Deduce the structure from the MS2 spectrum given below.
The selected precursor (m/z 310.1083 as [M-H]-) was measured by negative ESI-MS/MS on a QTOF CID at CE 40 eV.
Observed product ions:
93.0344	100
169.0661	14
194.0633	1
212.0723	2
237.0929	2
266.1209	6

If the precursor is [M-H]-, then M = 310.1083 + 1.0073 = 311.1156 Da.
Accurate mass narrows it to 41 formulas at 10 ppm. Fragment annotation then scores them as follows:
C18H17NO4 -0.6 ppm, 100%
C8H15F2N7O4 +0.7 ppm, 100%
C12H18N5O3P +2.7 ppm, 100%
C11H17N7O2S -2.8 ppm, 100%
Tie-break: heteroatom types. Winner C18H17NO4 (-0.6 ppm, RDBE 11); runner-up C8H15F2N7O4 needs more element kinds.
Explained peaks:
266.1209 C17H16NO2-, loss of carbon dioxide (CO2)
169.0661 C12H9O-, loss of C6H7NO3
93.0344 C6H5O-, loss of C12H11NO3
Pieces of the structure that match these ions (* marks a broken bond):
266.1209 *C1CCN(C(=O)c2cccc(Oc3ccccc3)c2)C1
169.0661 *c1cccc(Oc2ccccc2)c1
93.0344 *Oc1ccccc1
ID: O=C(O)C1CCN(C(=O)c2cccc(Oc3ccccc3)c2)C1  FORMULA: C18H17NO4
